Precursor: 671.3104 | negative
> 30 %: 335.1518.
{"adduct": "[2M-H]-", "formula": "C19H20N4O2", "fragments": "335.1518 C19H19N4O2-", "instrument": "Bruker timsTOF Pro 2", "collision_energy": "20 eV", "ccs": "256.0"}
